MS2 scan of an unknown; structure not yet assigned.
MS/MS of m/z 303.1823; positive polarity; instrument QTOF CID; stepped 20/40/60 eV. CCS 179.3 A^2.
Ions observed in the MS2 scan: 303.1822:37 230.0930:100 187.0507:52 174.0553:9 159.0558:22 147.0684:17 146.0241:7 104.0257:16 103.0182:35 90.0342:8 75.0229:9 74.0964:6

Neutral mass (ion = [M+H]+): 303.1823 - 1.0073 = 302.1750 Da.
Against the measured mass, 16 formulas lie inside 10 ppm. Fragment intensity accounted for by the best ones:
C8H24ClFN8O +1.5 ppm, 70%
C16H22N4O2 +2.5 ppm, 100%
C9H19FN10O +7.6 ppm, 20%
Going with C16H22N4O2 here - most fragments fit it, +2.5 ppm off, RDBE 8.
Proposed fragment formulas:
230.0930 C12H12N3O2+, loss of diethylamine (C4H11N)
187.0507 C10H7N2O2+, loss of C6H16N2
159.0558 C9H7N2O+, loss of C7H16N2O
103.0182 C7H3O+, loss of C9H20N4O
90.0342 C6H4N+, loss of C10H19N3O2
75.0229 C6H3+, loss of C10H20N4O2
74.0964 C4H12N+, loss of C12H11N3O2
Product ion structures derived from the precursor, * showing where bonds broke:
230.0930 *CCNC(=O)c1ccc(-c2nc(C)no2)cc1
187.0507 *C(=O)c1ccc(-c2nc(C)no2)cc1
159.0558 *c1ccc(-c2nc(C)no2)cc1
103.0182 *C(=O)c1ccc(*)cc1
In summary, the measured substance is CCN(CC)CCNC(=O)c1ccc(-c2nc(C)no2)cc1, of composition C16H22N4O2.
